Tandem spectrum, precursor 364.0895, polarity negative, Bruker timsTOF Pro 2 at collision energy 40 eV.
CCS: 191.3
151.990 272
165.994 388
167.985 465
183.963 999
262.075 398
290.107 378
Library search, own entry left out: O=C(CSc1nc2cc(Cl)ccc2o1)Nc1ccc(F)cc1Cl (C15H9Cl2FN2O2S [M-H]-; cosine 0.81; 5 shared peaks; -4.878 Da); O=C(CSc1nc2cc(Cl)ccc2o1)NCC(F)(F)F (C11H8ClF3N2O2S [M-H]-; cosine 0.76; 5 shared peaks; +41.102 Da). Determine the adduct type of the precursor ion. [M-H]-. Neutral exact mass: 365.0965. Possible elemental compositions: C17H20ClN3O2S (+0.8 ppm), C25H16ClN (-1.0 ppm), C22H17ClFNO (-4.1 ppm), C13H20ClN3O7 (-6.0 ppm), C19H18ClF2NO2 (-7.2 ppm); 116 CHNOPSFCl formulas within 10 ppm. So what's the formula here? C17H20ClN3O2S. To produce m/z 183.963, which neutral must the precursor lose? C10H16N2O. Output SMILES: O=C(CSc1nc2cc(Cl)ccc2o1)NC1CCN(C2CC2)CC1. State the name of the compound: 2-[(5-chloro-1,3-benzoxazol-2-yl)sulfanyl]-N-(1-cyclopropylpiperidin-4-yl)acetamide.
